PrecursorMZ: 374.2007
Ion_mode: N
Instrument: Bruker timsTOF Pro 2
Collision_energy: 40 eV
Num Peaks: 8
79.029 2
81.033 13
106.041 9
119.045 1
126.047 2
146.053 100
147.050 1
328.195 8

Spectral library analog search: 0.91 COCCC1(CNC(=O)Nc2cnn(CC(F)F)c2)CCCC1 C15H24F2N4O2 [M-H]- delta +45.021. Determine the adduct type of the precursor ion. [M+HCOO]-. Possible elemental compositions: C17H31NO3S (+0.1 ppm), C15H25F2N5O (-0.7 ppm), C18H24FN5 (+2.8 ppm), C12H26F3N5O2 (-4.1 ppm), C14H30ClF2N3O (-6.2 ppm); 15 CHNOPSFCl formulas within 10 ppm. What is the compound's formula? C15H25F2N5O. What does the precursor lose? CH2O2 (formic acid from the adduct) to 328.195. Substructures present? secondary amine, urea, piperidine, pyrazole. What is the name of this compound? 3-[1-(2,2-difluoroethyl)-1H-pyrazol-4-yl]-1-(2,2,6,6-tetramethylpiperidin-4-yl)urea. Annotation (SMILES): CC1(C)CC(NC(=O)Nc2cnn(CC(F)F)c2)CC(C)(C)N1.
